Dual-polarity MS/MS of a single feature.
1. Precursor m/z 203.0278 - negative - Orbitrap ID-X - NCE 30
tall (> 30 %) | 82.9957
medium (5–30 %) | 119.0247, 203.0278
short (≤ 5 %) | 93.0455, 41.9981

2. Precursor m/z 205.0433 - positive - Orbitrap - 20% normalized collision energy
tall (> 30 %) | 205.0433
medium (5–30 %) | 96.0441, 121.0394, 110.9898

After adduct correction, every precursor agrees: 204.0351 from 203.0278 as [M-H]-; 204.0360 from 205.0433 as [M+H]+.
1. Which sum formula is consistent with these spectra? C10H8N2OS
2. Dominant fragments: from the [M+H]+ precursor, 121.0394 C6H5N2O+; 110.9898 C5H3OS+
3. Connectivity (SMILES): O=C(Nc1cccnc1)c1cccs1
